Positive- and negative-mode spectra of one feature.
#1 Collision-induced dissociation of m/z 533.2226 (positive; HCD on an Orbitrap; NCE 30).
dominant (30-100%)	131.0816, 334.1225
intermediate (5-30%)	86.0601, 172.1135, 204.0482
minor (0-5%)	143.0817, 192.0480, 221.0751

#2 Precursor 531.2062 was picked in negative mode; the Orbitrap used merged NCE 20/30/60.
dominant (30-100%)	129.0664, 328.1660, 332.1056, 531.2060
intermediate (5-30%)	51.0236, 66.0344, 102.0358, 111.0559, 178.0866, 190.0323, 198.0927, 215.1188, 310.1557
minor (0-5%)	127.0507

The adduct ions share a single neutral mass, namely 532.2153 from 533.2226 as [M+H]+, 532.2135 from 531.2062 as [M-H]-.
1. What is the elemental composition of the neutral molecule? C26H33FN4O5S
2. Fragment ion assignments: from the [M-H]- precursor, 328.1660 C18H22N3O3-, 310.1557 C18H20N3O2-, 178.0866 C10H12NO2-, 129.0664 C5H9N2O2-, 111.0559 C5H7N2O-
3. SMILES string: Cc1ncsc1-c1ccc(CNC(=O)C2CC(O)CN2C(=O)C(NC(=O)C2(F)CC2)C(C)(C)C)c(O)c1
